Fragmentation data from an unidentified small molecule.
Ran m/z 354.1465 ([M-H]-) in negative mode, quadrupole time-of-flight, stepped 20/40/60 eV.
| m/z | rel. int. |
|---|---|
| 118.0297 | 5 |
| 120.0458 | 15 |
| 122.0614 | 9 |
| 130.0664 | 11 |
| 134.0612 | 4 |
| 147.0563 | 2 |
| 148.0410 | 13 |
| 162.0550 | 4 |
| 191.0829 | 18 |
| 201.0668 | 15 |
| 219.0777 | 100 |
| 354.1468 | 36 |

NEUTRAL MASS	355.1532
PRECURSOR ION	C19H20N3O4-
FRAGMENTS	219.0777 C11H11N2O3-, 201.0668 C11H9N2O2-, 191.0829 C10H11N2O2-, 148.0410 C8H6NO2-, 120.0458 C7H6NO-
FORMULA	C19H21N3O4
RDBE	11
GROUPS	amide, lactam, benzene ring, pyridine
SMILES	Cc1cc(C)c(CNC(=O)CN2C(=O)C(C)Oc3ccccc32)c(=O)[nH]1
